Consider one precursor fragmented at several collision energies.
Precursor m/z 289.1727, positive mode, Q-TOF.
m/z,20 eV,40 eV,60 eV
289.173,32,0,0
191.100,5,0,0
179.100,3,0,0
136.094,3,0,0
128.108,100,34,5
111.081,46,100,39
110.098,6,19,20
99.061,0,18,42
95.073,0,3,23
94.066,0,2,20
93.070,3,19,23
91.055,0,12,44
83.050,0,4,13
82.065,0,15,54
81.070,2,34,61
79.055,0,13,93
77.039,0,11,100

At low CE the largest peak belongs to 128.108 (C7H14NO+); by high CE, 77.039 (C6H5+) is largest.
Name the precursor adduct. [M+H]+. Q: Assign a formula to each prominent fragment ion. 128.108 C7H14NO+; 111.081 C7H11O+; 110.098 C7H12N+; 99.061 C6H8F+; 95.073 C6H9N+; 94.066 C6H8N+; 93.070 C7H9+; 83.050 C5H7O+. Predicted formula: C14H22F2N2O2. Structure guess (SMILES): O=C(NC1CCC(F)(F)CC1)NC1CC12CCOCC2.
